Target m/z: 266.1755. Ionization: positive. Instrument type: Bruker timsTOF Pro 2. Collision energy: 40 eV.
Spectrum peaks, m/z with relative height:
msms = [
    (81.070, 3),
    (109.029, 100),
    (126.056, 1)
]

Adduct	[M+H]+
Formula	C15H23NO3
Smiles	o1ccc(C)c1C(=O)NCC1CCOC1C(C)(C)C
Name	N-{[(2S,3R)-2-tert-butyloxolan-3-yl]methyl}-3-methylfuran-2-carboxamide
